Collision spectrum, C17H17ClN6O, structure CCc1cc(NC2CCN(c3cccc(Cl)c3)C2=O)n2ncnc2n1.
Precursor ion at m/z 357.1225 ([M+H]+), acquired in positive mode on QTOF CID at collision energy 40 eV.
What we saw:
m=122.0719 h=0.03
m=123.0673 h=0.10
m=138.0114 h=0.03 <C7H5ClN+>
m=140.0270 h=0.15 <C7H7ClN+>
m=149.0831 h=0.02
m=163.0971 h=0.04
m=164.0941 h=0.13
m=166.0428 h=0.05 <C9H9ClN+>
m=190.1094 h=1.00 <C9H12N5+>
m=194.0376 h=0.15 <C10H9ClNO+>
m=357.1234 h=0.14 <C17H18ClN6O+>
CCS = 191.2
